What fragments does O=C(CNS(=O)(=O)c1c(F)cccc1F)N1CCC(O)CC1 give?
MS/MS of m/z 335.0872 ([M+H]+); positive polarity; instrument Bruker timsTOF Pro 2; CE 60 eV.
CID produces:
M/Z = 84.081; 101.020; 113.020; 129.015; 141.026; 176.982
norm. int. = 25; 23; 100; 67; 21; 35
Ion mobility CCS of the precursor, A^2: 171.2
